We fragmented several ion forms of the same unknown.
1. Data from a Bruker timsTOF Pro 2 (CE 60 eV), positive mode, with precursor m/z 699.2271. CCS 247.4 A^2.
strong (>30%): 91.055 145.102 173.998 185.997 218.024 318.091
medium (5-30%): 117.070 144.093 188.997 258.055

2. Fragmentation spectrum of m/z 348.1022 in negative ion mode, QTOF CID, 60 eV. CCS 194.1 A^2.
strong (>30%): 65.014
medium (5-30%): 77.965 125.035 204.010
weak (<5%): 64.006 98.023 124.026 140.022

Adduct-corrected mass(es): 349.1099 from 699.2271 as [2M+H]+; 349.1095 from 348.1022 as [M-H]-.
1. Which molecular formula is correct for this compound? C16H19N3O4S
2. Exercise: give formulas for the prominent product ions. from the [2M+H]+ precursor, 318.091 C15H16N3O3S+; 185.997 C5H4N3O3S+; 173.998 C4H4N3O3S+; 145.102 C11H13+; 91.055 C7H7+
3. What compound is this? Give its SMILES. COC(=O)c1cc(S(=O)(=O)N2CCCC(c3ccccc3)C2)[nH]n1
